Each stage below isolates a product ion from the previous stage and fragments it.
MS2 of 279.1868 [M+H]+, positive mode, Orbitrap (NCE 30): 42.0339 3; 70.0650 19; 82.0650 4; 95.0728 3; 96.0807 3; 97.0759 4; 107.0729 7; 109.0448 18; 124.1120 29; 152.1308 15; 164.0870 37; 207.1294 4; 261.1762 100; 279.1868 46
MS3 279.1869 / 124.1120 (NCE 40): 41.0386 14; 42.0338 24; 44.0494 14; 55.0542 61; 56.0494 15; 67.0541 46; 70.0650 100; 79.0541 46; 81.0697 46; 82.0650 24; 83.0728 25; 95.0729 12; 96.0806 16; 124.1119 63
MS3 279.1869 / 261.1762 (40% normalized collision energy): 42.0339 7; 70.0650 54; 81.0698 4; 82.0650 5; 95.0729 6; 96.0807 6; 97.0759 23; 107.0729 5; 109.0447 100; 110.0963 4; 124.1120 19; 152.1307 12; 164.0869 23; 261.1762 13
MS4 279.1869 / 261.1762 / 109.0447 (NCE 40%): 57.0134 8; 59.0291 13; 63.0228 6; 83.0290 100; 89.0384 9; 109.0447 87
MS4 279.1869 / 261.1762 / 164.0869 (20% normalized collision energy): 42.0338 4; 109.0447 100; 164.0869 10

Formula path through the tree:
C16H24FN2O+, minus C8H10FNO gives C8H14N+
C16H24FN2O+, minus H2O gives C16H22FN2+, minus C9H16N2 gives C7H6F+
C16H24FN2O+, minus H2O gives C16H22FN2+, minus C6H11N gives C10H11FN+
{"formula": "C16H23FN2O", "smiles": "OC(CN1CCN(Cc2ccccc2F)CC1)C1CC1"}
